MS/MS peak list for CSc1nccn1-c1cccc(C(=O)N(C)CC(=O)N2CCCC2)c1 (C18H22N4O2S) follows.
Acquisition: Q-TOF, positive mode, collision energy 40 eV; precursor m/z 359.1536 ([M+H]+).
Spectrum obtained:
217.0436|100.0(C11H9N2OS+) 189.0485|18.9(C10H9N2S+) 174.0252|7.1(C9H6N2S+) 260.0855|6.5(C13H14N3OS+) 219.0411|6.4 203.0278|4.4(C10H7N2OS+) 156.0687|3.3(C10H8N2+) 288.0802|2.7(C14H14N3O2S+) 130.0655|2.4(C9H8N+) 246.0699|2.4(C12H12N3OS+) 172.0219|2.3(C10H6NS+)
CCS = 190.4
